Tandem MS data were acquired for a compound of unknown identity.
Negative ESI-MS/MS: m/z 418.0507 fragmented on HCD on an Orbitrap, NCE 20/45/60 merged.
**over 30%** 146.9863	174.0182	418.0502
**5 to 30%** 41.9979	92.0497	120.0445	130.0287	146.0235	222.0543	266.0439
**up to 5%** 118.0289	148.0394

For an [M-H]- ion, the uncharged species has mass 418.0507 + 1.0073 = 419.0580 Da.
126 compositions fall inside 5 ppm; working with C18H11F6NO4 (-3.0 ppm; RDBE 11).
Assigned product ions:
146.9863 C3F5O-, loss of C15H10FNO3
120.0445 C7H6NO-, loss of C11H4F6O3
92.0497 C6H6N-, loss of C12H4F6O4
41.9979 CNO-, loss of C17H10F6O3; cyanate
Pretty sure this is O=C(Nc1ccc2c(c1)COC2=O)c1ccc(OC(F)(F)C(F)C(F)(F)F)cc1 - formula checks out as C18H11F6NO4.
